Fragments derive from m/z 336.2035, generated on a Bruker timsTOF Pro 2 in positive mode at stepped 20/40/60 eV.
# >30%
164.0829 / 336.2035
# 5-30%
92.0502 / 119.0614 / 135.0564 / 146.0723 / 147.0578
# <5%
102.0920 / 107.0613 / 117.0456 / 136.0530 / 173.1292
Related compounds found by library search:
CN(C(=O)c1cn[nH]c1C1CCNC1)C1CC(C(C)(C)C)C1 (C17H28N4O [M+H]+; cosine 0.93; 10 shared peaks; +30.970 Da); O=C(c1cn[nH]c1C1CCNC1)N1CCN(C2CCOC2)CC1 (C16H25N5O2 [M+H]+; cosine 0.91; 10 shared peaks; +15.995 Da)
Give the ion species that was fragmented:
[M+H]+
Molecular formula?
C16H25N5O3
Fragment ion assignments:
164.0829 C8H10N3O+, 147.0578 C8H7N2O+, 146.0723 C8H8N3+, 135.0564 C7H7N2O+, 119.0614 C7H7N2+
Which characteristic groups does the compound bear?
amide, lactam, methoxy, secondary amine, pyrrolidine, pyrazole
Q: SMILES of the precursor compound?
COCCN1CCCN(C(=O)c2cn[nH]c2C2CCNC2)CC1=O
